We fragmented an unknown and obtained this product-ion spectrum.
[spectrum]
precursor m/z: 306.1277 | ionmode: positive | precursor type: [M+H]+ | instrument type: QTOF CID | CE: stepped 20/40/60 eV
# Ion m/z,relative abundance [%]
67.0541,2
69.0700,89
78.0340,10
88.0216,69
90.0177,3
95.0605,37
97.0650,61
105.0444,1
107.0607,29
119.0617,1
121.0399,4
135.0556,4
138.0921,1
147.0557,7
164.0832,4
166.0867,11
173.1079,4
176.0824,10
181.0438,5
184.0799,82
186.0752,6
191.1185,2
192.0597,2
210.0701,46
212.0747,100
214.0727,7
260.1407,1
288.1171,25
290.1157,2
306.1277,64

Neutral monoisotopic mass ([M+H]+): 306.1277 - 1.0073 = 305.1204 Da
Exam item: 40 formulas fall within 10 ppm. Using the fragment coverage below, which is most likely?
C12H20FN3O3S -1.7 ppm, 94%
C15H19N3O2S +2.1 ppm, 97%
C8H16FN9OS +7.1 ppm, 78%
C12H23N3O2S2 -9.0 ppm, 80%
Rather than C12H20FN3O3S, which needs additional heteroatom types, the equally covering C15H19N3O2S is selected (+2.1 ppm, RDBE 8).
Peak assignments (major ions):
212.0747 C10H14NO2S+, loss of C5H6N2
184.0799 C9H14NOS+, loss of C6H6N2O
97.0650 C6H9O+, loss of C9H11N3OS
88.0216 C3H6NS+, loss of C12H14N2O2
69.0700 C5H9+, loss of C10H11N3O2S
Thus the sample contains 3-cyclopentanecarbonyl-N-(pyridin-2-yl)-1,3-thiazolidine-4-carboxamide (C15H19N3O2S), drawn as O=C(Nc1ccccn1)C1CSCN1C(=O)C1CCCC1.
